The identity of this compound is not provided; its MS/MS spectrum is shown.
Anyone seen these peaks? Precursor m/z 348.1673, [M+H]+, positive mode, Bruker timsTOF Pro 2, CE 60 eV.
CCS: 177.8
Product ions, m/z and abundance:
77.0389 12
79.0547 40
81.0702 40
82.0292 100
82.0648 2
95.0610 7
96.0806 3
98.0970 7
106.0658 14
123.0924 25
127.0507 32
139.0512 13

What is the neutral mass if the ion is [M+H]+? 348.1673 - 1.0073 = 347.1600 Da.
Formula: C16H21N5O4, +1.9 ppm, RDBE 9 (one of 47 candidates at 10 ppm).
The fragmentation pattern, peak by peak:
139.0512 C6H7N2O2+, loss of C10H15N3O2
127.0507 C5H7N2O2+, loss of C11H15N3O2
123.0924 C7H11N2+, loss of C9H11N3O4
106.0658 C7H8N+, loss of C9H14N4O4
98.0970 C6H12N+, loss of C10H10N4O4
95.0610 C5H7N2+, loss of C11H15N3O4
81.0702 C6H9+, loss of C10H13N5O4
79.0547 C6H7+, loss of C10H15N5O4
77.0389 C6H5+, loss of C10H17N5O4
Observed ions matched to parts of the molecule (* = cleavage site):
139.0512 *Cn1ccc(=O)n(C)c1=O
127.0507 *n1ccc(=O)n(C)c1=O
98.0970 *NC1(*)CCCCC1
81.0702 *C1(*)CCCCC1
Pretty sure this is Cc1nc(C2(NC(=O)Cn3ccc(=O)n(C)c3=O)CCCCC2)no1 - formula checks out as C16H21N5O4.
